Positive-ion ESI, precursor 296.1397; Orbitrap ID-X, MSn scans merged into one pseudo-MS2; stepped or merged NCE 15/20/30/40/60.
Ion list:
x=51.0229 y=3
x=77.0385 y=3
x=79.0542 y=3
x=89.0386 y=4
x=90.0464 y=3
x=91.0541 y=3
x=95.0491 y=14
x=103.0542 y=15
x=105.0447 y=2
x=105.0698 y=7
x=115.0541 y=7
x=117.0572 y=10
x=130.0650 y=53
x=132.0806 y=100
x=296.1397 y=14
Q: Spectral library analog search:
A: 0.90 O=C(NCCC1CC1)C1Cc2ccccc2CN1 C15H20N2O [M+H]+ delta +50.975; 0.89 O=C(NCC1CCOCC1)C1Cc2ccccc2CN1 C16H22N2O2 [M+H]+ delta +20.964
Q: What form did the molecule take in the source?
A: [M+H]+
Q: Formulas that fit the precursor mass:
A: C8H19FN7O2P (+0.8 ppm), C17H17N3O2 (+1.2 ppm), C14H18FN3O3 (-2.7 ppm), C15H22NO3P (-4.4 ppm); 12 CHNOPSFCl formulas within 5 ppm
Q: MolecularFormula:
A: C17H17N3O2
Q: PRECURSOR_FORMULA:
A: C17H18N3O2+
Q: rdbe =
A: 11
Q: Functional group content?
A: amide, secondary amine, benzene ring
Q: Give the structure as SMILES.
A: NC(=O)c1ccc(NC(=O)C2Cc3ccccc3CN2)cc1
